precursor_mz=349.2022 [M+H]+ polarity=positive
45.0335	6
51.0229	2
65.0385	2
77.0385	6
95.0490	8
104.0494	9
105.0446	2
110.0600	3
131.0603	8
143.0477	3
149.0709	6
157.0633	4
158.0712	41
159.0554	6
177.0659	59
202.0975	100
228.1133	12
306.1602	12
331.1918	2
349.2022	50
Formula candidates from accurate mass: C21H24N4O (-0.3 ppm), C21H32S2 (+1.1 ppm), C14H21FN10 (+4.2 ppm); 17 CHNOPSFCl formulas within 5 ppm. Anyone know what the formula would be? C21H24N4O. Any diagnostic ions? 77.0385 = phenyl. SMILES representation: Cc1ccn2cc(C(=O)N3CCN(c4cccc(C)c4C)CC3)nc2c1. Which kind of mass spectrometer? Orbitrap ID-X, MSn scans merged into one pseudo-MS2. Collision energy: NCE 20/30/40/60 merged.
